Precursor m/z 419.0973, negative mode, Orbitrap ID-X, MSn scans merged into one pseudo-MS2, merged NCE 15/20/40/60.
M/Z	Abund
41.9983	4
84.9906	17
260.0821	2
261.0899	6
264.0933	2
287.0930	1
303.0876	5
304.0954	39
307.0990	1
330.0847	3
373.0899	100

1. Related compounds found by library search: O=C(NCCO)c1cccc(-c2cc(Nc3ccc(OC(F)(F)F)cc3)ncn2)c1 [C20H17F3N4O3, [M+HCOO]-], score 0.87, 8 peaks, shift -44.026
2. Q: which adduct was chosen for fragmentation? [M+HCOO]-
3. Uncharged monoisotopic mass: 374.0991
4. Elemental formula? C18H13F3N4O2
5. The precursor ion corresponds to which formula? C19H14F3N4O4-
6. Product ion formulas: 303.0876 C17H11N4O2-, 84.9906 CF3O-, 41.9983 CNO-
7. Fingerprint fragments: 41.9983 = cyanate
8. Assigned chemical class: Diazines / Pyrimidines and pyrimidine derivatives
9. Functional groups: amide; aniline nitrogen; benzene ring; pyrimidine; trifluoromethyl
10. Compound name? GNF-2
11. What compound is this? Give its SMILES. FC(F)(F)Oc1ccc(Nc2cc(-c3cccc(C(N)=O)c3)ncn2)cc1
